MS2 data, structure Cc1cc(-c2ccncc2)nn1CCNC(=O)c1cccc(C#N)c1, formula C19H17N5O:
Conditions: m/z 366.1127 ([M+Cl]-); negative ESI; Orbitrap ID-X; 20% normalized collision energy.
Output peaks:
330.135:100[C19H16N5O-] 158.072:23[C9H8N3-] 308.092:5 366.113:2
